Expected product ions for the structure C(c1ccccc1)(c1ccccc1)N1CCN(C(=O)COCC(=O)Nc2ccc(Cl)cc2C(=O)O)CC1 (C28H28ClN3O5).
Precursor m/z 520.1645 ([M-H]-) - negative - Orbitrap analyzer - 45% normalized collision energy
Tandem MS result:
58.0293 3
126.0113 100
154.0062 8
182.0013 45
